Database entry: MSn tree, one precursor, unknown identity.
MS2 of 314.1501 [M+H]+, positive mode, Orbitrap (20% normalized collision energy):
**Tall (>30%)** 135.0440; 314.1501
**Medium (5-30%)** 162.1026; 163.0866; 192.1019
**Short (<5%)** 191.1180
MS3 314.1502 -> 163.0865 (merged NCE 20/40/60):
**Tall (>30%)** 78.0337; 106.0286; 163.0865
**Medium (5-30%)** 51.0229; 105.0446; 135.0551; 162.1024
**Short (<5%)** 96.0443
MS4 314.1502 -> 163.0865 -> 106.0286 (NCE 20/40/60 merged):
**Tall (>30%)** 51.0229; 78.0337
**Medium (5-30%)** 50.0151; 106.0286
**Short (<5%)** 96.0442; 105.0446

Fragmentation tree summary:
C17H20N3O3+ -(C8H9NO2)-> C9H11N2O+ -(C3H7N)-> C6H4NO+
1. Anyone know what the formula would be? C17H19N3O3
2. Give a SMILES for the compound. C(=O)(NCCCNC(=O)c1ccncc1)c1cccc(OC)c1
